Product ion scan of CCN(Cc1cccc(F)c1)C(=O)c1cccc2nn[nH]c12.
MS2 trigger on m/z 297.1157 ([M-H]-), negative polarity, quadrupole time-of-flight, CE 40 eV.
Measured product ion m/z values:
88.0197[3] | 89.0275[9] | 90.0343[7] | 91.0428[12] | 117.0328[100] | 119.0367[3] | 145.0276[3] C7H3N3O- | 145.0407[11] | 220.0640[4] | 239.0625[7] | 269.0855[12] C14H10FN4O- | 297.1167[12] C16H14FN4O-
